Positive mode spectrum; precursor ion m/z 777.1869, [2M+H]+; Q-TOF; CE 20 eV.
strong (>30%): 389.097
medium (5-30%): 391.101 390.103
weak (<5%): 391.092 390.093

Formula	C18H21BrN4O
Fragments	389.097 C18H22BrN4O+
